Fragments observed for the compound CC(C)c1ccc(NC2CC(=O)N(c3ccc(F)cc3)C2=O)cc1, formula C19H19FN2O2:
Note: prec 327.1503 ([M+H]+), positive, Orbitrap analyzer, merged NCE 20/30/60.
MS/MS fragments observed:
- big peaks (above 30% of base peak): 93.0569; 120.0803; 135.1039; 285.1037; 327.1501
- mid-size peaks (5-30%): 104.0491; 146.0596; 146.0960; 188.1068; 192.0452; 243.0928; 257.1084; 267.0929
- small peaks (below 5%): 94.0647; 150.0345; 299.1556
